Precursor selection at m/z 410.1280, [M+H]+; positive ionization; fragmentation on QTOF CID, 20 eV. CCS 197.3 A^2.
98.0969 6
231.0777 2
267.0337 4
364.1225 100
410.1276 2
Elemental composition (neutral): C19H23NO7S. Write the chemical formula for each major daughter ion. 364.1225 C18H22NO5S+; 267.0337 C12H11O5S+; 98.0969 C6H12N+. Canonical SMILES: CCOC(=O)c1oc2ccc(S(=O)(=O)N3CCCCCC3C(=O)O)cc2c1C.
